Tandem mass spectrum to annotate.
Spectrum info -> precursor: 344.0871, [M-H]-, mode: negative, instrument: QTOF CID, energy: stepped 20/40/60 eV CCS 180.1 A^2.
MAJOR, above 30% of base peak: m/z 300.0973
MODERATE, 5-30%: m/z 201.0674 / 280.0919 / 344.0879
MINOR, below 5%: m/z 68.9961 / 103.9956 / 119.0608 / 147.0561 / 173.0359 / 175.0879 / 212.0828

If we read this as [M-H]-, the neutral should be 344.0871 + 1.0073 = 345.0944 Da.
formula_candidates=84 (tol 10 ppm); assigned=C14H14F3N3O4; error=+2.1 ppm; rdbe=8
Annotated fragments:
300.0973 C13H13F3N3O2-, loss of carbon dioxide (CO2)
201.0674 C11H9N2O2-, loss of C3H4F3NO2
175.0879 C10H11N2O-, loss of C4H2F3NO3
103.9956 C3F2NO-, loss of C11H13FN2O3
Product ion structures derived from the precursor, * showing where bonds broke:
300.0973 *c1ccc(C(=O)N2CCCC2C(=O)NCC(F)(F)F)nc1
175.0879 *c1ccc(C(=O)N2CCCC2*)nc1
Output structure C1CC(C(=O)NCC(F)(F)F)N(C(=O)c2ccc(C(=O)O)cn2)C1, formula C14H14F3N3O4.
